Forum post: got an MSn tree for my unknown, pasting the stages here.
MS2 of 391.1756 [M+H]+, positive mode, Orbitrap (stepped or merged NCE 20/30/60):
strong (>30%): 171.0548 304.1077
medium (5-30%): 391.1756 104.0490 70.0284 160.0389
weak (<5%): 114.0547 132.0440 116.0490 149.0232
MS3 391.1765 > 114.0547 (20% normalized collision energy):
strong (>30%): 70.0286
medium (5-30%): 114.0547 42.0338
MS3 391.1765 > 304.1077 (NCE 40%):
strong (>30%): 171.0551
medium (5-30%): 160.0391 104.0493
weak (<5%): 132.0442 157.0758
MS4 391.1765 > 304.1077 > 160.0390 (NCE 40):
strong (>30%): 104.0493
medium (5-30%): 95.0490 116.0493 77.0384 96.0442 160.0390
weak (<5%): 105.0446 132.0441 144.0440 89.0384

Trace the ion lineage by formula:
C22H23N4O3+ -(C17H15N3O)-> C5H8NO2+
C22H23N4O3+ -(C4H9NO)-> C18H14N3O2+ -(C9H8N2)-> C9H6NO2+
{"formula": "C22H22N4O3", "smiles": "Cc1c(NC(=O)c2cnn(-c3ccccc3)c2)cccc1C(=O)N1CCOCC1"}
